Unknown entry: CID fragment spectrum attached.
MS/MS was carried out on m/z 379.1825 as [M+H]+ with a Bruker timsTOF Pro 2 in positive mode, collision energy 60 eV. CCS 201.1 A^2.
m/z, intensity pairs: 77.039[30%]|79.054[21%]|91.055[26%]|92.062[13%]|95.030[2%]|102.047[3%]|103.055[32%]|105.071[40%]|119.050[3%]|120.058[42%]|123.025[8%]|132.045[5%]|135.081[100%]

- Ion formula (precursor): C23H24FN2O2+
- Which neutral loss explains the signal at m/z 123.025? C16H20N2O
- Anything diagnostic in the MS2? 77.039 = phenyl
- Which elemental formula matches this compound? C23H23FN2O2
- Substructure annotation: amide, methoxy, secondary amine, benzene ring, aryl fluoride
- What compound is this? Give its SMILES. O(C)c1cc(CNCc2cccc(NC(=O)c3ccc(F)cc3)c2)ccc1C
